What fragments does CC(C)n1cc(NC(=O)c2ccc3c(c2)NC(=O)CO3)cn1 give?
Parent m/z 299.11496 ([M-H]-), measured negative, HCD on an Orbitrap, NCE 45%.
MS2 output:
ProductMz     norm. int.    Ion
-----------------------------------------
118.02953     34            C7H4NO-
120.04488     100           C7H6NO-
148.03961     15
271.11929     48            C14H15N4O2-
